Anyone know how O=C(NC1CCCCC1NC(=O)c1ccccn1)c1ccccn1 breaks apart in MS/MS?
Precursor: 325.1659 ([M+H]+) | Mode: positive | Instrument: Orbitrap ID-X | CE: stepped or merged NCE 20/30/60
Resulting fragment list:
78.034 8 C5H4N+
79.054 11 C6H7+
81.070 64 C6H9+
84.044 2 C4H6NO+
96.044 76 C5H6NO+
98.096 3 C6H12N+
105.045 8 C6H5N2+
106.029 11 C6H4NO+
123.055 87 C6H7N2O+
124.039 78
147.080 2
175.076 2
185.107 13 C12H13N2+
202.134 18 C12H16N3+
203.118 100 C12H15N2O+
214.134 3
307.155 11 C18H19N4O+
325.166 82 C18H21N4O2+
